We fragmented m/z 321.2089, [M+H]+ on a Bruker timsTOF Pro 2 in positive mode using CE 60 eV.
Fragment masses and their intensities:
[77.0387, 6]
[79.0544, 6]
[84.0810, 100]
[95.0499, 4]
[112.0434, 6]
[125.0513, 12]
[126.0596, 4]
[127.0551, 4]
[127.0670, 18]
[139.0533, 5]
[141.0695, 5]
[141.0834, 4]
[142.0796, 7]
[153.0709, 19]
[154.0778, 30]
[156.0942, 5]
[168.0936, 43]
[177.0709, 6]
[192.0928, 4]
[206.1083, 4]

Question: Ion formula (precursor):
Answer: C17H26FN4O+
Question: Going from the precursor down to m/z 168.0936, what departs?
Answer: C9H15NO
Question: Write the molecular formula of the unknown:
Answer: C17H25FN4O
Question: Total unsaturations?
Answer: 7
Question: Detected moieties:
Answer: tertiary amine; pyrrolidine; pyrimidine; aryl fluoride
Question: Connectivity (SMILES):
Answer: CCc1ncnc(N2CC3COCC3(CN3CCCC3)C2)c1F
